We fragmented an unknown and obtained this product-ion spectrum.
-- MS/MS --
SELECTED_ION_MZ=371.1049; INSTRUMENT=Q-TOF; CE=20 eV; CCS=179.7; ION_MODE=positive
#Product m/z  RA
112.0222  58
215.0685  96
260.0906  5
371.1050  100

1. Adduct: [M+H]+
2. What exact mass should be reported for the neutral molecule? 370.0963
3. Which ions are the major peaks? 215.0685 C11H10F3O+
4. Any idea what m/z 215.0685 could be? C11H10F3O+
5. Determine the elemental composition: C17H17F3N2O2S
6. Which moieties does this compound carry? amide; benzene ring; thiazole; trifluoromethyl
7. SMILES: CC(NC(=O)C1(c2cccc(OC(F)(F)F)c2)CCC1)c1nccs1
